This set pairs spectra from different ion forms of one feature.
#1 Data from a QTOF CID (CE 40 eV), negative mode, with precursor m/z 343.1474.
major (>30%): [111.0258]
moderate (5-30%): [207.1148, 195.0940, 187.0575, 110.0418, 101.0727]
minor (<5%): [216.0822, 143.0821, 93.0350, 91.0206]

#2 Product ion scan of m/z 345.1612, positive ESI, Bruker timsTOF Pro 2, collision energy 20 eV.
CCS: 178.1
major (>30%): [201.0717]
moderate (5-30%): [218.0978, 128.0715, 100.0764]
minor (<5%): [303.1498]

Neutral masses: 344.1547 from 343.1474 as [M-H]-; 344.1539 from 345.1612 as [M+H]+.
formula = C19H21FN2O3
fragments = from the [M+H]+ precursor, 218.0978 C13H13FNO+, 201.0717 C13H10FO+, 128.0715 C6H10NO2+, 100.0764 C5H10NO+
smiles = CC(=O)NC(C)(C)C(=O)NCc1ccccc1Oc1ccccc1F
